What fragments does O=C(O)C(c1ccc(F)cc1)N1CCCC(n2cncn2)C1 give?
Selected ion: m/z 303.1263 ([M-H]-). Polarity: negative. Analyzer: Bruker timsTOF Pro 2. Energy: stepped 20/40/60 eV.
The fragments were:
S [> 30 %]: m/z 68.026 [C2H2N3-] / 232.125
M [5–30 %]: m/z 95.063 / 122.071 [C6H8N3-]
W [≤ 5 %]: m/z 66.010 [C2N3-] / 259.140
Ion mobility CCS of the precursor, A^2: 246.7
